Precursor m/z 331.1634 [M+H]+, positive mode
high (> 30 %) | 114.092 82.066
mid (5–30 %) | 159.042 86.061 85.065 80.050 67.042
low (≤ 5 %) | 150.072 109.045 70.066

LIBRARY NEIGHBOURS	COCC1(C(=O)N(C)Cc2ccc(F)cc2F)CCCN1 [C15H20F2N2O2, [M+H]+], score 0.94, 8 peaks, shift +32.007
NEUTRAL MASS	330.1555
FORMULA	C16H21F3N2O2
DIAGNOSTIC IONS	70.066 = pyrrolinium (proline/pyrrolidine immonium)
SMILES	C1CCNC1(COC)C(=O)N(C)Cc1ccccc1C(F)(F)F
INSTRUMENT	Bruker timsTOF Pro 2
COLLISION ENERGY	60 eV
CCS	170.6
